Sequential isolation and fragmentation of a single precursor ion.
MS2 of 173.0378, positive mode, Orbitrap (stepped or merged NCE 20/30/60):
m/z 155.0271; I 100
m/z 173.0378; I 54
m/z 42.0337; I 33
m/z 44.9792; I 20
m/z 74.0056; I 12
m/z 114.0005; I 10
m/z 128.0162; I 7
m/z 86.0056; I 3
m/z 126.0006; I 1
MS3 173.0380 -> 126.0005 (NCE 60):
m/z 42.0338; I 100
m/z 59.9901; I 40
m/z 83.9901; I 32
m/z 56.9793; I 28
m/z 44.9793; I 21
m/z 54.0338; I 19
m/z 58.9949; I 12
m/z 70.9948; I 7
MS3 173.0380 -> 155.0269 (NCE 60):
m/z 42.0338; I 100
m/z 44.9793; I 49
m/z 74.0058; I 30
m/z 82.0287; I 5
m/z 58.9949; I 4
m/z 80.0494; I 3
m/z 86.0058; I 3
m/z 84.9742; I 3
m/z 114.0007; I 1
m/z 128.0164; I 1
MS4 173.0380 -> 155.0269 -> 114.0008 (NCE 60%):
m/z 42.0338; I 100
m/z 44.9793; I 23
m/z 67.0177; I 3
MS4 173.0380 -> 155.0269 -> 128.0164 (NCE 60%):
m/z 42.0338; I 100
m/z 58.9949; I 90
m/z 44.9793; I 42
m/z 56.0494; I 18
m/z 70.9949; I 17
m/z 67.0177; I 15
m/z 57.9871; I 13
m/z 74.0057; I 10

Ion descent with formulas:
C6H9N2O2S+ -(CH5NO)-> C5H4NOS+
C6H9N2O2S+ -(H2O)-> C6H7N2OS+ -(C2H3N)-> C4H4NOS+
C6H9N2O2S+ -(H2O)-> C6H7N2OS+ -(CHN)-> C5H6NOS+
adduct	[M+H]+
formula	C6H8N2O2S
smiles	CNc1snc(C)c1C(=O)O
name	3-methyl-5-(methylamino)-1,2-thiazole-4-carboxylic acid
